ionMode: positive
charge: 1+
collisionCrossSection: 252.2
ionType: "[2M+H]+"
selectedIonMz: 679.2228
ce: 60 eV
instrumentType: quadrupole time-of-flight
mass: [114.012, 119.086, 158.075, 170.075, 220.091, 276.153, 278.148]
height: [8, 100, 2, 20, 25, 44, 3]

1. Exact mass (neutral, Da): 339.1075
2. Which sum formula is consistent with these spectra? C15H21N3O2S2
3. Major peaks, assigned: 119.086 C9H11+, 114.012 C3H4N3S+
4. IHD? 7
5. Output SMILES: Cc1cccc(C)c1CS(=O)(=O)c1nnc(NCC(C)C)s1
